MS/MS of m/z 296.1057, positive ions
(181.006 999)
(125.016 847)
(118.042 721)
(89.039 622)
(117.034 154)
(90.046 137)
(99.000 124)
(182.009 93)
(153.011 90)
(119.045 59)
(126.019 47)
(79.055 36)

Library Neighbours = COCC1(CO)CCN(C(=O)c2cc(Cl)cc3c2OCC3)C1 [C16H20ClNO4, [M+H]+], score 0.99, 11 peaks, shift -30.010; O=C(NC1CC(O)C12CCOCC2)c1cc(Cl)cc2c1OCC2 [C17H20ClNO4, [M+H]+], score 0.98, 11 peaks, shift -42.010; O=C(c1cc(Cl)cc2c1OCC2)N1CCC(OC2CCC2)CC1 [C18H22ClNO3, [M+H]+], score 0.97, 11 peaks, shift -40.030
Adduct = [M+H]+
Formula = C15H18ClNO3
Smiles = CC1(C)C(O)CCN1C(=O)c1cc(Cl)cc2c1OCC2
Instrument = Bruker timsTOF Pro 2
Collision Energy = 60 eV
Ccs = 168.8
